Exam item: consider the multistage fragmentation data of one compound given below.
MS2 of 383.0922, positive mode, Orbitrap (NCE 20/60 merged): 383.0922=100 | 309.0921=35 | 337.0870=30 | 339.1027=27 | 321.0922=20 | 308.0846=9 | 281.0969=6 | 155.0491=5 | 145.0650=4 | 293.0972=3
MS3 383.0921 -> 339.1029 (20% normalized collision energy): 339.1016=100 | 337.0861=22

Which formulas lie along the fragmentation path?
C24H15O5+ -(CO2)-> C23H15O3+
Selected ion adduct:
[M+H]+
Formula:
C24H14O5
Can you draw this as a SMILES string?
O=C1OC2(c3ccc(O)cc3Oc3cc(O)ccc32)c2cccc3cccc1c23
Common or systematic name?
Resorcinolnaphthalein
